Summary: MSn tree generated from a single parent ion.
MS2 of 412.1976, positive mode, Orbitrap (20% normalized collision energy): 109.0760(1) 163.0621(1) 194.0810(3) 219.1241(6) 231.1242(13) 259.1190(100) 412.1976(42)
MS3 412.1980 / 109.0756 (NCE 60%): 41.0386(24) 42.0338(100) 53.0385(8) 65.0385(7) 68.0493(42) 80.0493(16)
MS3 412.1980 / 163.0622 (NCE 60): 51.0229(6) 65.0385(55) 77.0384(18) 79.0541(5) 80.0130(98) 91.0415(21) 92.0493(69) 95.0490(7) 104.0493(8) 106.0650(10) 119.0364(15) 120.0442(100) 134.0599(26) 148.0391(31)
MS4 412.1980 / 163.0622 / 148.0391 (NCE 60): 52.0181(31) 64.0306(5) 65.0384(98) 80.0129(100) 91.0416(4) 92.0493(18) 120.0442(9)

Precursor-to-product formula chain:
C21H26N5O4+, minus C15H17N3O4 gives C6H9N2+
Anyone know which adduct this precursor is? [M+H]+
Which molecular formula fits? C21H25N5O4
Give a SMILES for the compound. COc1ccc(NC(=O)Cn2c(-n3nc(C)cc3C)nc(C)c(C)c2=O)c(OC)c1
